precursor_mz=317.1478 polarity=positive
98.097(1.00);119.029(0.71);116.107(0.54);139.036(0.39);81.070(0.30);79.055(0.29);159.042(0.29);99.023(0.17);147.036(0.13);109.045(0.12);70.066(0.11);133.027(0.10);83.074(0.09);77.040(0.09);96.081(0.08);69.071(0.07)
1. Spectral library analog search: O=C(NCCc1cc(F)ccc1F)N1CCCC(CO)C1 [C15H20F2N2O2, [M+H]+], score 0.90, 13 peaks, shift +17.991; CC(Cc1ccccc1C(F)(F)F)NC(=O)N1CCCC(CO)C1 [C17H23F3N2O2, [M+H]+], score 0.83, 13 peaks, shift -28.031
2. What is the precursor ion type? [M+H]+
3. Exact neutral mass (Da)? 316.1399
4. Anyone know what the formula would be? C15H19F3N2O2
5. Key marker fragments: 109.045 = fluorobenzyl
6. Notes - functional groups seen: alcohol, urea, benzene ring, piperidine, aryl fluoride
7. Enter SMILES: O=C(NCCc1cc(F)c(F)c(F)c1)N1CCCC(CO)C1
8. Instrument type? Bruker timsTOF Pro 2
9. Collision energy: 60 eV
10. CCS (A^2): 161.2
